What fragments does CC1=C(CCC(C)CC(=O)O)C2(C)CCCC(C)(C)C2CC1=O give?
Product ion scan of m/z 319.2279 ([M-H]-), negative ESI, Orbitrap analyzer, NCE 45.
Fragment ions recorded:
205.159 4
219.174 11
233.189 5
259.205 6
275.237 100
301.216 9
319.226 51
